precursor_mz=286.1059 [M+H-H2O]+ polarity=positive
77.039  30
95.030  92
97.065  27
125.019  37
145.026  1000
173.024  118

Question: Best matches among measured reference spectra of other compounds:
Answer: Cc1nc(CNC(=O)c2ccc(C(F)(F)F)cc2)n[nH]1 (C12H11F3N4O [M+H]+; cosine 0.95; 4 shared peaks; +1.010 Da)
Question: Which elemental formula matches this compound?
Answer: C14H16F3NO3
Question: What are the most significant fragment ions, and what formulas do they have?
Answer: 145.026 C7H4F3+, 125.019 C7H3F2+, 77.039 C6H5+
Question: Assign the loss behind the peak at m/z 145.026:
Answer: C7H11NO2
Question: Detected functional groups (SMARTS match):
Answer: amide, alcohol, benzene ring, trifluoromethyl
Question: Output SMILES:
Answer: O=C(NCC1(O)CCOCC1)c1ccc(C(F)(F)F)cc1
Question: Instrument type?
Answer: Bruker timsTOF Pro 2
Question: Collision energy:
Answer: 60 eV
Question: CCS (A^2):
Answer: 162.9
